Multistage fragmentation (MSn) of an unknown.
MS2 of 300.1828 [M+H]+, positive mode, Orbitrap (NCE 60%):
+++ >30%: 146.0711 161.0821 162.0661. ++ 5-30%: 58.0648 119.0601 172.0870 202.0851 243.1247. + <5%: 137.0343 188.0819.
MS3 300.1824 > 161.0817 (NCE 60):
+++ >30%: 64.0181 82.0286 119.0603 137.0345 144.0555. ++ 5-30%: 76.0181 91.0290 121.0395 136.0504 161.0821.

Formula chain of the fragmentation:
C16H22N5O+ -(C8H13NO)-> C8H9N4+
Formula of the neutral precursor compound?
C16H21N5O
Inferred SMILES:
CN1CCN(c2ccc(-c3noc(CC4CC4)n3)cn2)CC1
